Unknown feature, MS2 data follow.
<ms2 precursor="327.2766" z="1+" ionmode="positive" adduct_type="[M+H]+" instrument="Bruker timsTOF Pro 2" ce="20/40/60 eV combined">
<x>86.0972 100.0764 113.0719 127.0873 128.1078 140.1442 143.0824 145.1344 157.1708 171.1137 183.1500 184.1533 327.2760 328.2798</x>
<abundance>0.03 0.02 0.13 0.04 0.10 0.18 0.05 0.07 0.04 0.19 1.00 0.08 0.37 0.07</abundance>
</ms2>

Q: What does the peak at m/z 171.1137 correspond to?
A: C8H15N2O2+
Q: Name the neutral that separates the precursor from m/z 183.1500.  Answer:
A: C7H16N2O
Q: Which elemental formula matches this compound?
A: C17H34N4O2
Q: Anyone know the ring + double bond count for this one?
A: 3
Q: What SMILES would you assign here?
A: CC(CN1CCCCCC1)NC(=O)NCCN1CCCOCC1
